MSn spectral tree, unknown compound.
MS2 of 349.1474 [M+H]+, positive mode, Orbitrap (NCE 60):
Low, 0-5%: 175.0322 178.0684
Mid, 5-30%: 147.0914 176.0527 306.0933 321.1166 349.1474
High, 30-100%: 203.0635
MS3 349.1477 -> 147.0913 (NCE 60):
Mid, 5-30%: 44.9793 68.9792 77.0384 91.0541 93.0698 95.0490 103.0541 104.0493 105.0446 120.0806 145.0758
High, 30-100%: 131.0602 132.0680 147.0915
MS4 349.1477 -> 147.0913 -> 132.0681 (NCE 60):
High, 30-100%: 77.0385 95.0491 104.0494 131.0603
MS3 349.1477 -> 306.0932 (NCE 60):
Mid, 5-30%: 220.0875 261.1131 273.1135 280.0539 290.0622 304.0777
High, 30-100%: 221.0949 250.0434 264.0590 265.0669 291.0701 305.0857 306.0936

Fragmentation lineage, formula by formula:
C20H21N4S+ -(C11H10N2S)-> C9H11N2+ -(CH3)-> C8H8N2+
C20H21N4S+ -(C3H7)-> C17H14N4S+
{"formula": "C20H20N4S", "smiles": "Cc1nc(-n2cnc3cc(C)c(C)cc32)c2c3c(sc2n1)CCCC3"}
